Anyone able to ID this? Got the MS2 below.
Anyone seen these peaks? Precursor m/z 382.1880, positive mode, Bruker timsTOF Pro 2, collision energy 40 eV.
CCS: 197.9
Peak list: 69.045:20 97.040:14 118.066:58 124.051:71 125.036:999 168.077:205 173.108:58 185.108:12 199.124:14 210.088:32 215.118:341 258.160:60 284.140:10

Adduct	[M+H]+
Formula	C20H23N5O3
Smiles	Cc1nn(-c2ccccc2)c(C)c1C1COCCN1C(=O)c1cn(C)c(=O)[nH]1
